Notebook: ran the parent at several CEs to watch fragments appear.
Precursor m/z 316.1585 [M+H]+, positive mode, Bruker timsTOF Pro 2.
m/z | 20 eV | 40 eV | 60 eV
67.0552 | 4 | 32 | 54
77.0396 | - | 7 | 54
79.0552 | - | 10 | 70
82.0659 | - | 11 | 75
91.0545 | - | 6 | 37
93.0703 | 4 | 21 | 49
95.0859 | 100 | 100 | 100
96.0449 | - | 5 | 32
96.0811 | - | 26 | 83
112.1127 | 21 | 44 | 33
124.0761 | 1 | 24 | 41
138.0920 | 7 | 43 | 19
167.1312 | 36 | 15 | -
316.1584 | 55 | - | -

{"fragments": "167.1312 C10H17NO+, 138.0920 C8H12NO+, 124.0761 C7H10NO+, 112.1127 C7H14N+, 96.0811 C6H10N+, 96.0449 C5H6NO+, 95.0859 C7H11+, 93.0703 C7H9+", "formula": "C15H25NO4S", "name": "N-({[1,1'-bi(cyclopropane)]-1-yl}methyl)-2-(oxane-4-sulfonyl)propanamide", "smiles": "S(=O)(=O)(C1CCOCC1)C(C)C(=O)NCC1(C2CC2)CC1"}
